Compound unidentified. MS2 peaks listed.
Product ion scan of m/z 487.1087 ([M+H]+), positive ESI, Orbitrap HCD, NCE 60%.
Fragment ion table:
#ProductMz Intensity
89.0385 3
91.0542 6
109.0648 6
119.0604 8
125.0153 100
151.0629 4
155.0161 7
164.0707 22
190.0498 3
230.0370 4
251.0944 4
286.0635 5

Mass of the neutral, [M+H]+ basis: 487.1087 - 1.0073 = 486.1014 Da
238 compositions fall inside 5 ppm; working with C24H23ClN2O5S (-0.4 ppm; RDBE 14).
My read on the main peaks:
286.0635 C16H13ClNO2+, loss of C8H11NO3S
164.0707 C9H10NO2+, loss of C15H14ClNO3S
155.0161 C7H7O2S+, loss of C17H17ClN2O3
125.0153 C7H6Cl+, loss of C17H18N2O5S; chlorobenzyl
109.0648 C7H9O+, loss of C17H15ClN2O4S
91.0542 C7H7+, loss of C17H17ClN2O5S; benzyl/tropylium
Observed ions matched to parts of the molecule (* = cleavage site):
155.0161 *S(=O)(=O)c1ccc(C)cc1
125.0153 *Cc1ccc(Cl)cc1
91.0542 *c1ccc(C)cc1
The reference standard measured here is 2-{(4-chlorobenzyl)[(4-methylphenyl)sulfonyl]amino}-N-(2,3-dihydro-1,4-benzodioxin-6-yl)acetamide, C24H23ClN2O5S, Cc1ccc(S(=O)(=O)N(CC(=O)Nc2ccc3c(c2)OCCO3)Cc2ccc(Cl)cc2)cc1.
Some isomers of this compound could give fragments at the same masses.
